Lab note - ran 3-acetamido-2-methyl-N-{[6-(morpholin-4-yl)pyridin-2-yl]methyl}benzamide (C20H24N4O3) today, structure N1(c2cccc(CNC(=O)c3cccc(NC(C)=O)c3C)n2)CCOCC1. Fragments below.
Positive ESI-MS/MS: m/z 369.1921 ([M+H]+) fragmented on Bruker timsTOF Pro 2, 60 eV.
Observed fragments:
106.0661 100 C7H8N+
134.0610 76 C8H8NO+
148.0767 47 C9H10NO+
79.0553 27
77.0398 27 C6H5+
176.0716 17 C10H10NO2+
120.0818 5 C8H10N+
